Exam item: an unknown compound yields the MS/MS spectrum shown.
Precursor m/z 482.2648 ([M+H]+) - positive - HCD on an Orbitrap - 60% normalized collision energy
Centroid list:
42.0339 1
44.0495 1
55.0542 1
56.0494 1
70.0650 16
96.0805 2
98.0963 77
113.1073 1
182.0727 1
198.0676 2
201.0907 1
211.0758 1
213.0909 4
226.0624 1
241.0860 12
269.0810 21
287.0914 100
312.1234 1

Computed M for [M+H]+: 482.2648 - 1.0073 = 481.2575
Searched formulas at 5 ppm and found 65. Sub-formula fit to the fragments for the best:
C25H37F2N3O2S +0.1 ppm, 100%
C27H35N3O5 -0.3 ppm, 100%
C26H41FNO2PS -0.9 ppm, 94%
C22H36ClN7O3 +1.5 ppm, 94%
C20H35N9O3S -1.7 ppm, 100%
Fragment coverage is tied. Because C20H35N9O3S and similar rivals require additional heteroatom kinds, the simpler C27H35N3O5 is chosen (-0.3 ppm; RDBE 12).
Subformula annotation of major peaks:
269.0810 C16H13O4+, loss of C11H23N3O
241.0860 C15H13O3+, loss of C12H23N3O2
213.0909 C14H13O2+, loss of C13H23N3O3
98.0963 C6H12N+, loss of C21H24N2O5
70.0650 C4H8N+, loss of C23H28N2O5
Formula C27H35N3O5 - structure CCC(=O)N1CCOc2c(cc(-c3cc(OC)cc(OC)c3)cc2C(=O)NC2CCCN(C)C2)C1.
